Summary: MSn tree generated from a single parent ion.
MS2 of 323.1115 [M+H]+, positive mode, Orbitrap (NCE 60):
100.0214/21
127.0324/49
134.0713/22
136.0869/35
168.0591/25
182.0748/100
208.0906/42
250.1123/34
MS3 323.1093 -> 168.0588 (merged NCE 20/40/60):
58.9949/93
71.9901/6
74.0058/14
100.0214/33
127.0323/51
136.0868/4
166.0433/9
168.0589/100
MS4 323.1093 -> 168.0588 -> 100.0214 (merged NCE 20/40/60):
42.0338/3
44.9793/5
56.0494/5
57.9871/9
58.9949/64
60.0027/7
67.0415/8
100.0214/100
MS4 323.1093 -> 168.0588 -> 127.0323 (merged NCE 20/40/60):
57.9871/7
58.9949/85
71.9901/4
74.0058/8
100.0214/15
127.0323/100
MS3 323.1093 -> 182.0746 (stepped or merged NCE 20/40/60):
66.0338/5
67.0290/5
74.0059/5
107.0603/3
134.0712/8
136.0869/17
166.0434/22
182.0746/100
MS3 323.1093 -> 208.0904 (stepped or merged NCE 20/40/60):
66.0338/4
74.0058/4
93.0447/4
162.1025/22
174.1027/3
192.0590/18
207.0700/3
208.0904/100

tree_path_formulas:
C13H19N6S2+ -(C6H9N3S)-> C7H10N3S+ -(C2H3N)-> C5H7N2S+
C13H19N6S2+ -(C5H7N3S)-> C8H12N3S+
C13H19N6S2+ -(C3H5N3S)-> C10H14N3S+
Formula: C13H18N6S2
Smiles: Cc1cc(N2CCN(c3nc(C)ns3)CC2)nc(SC)n1
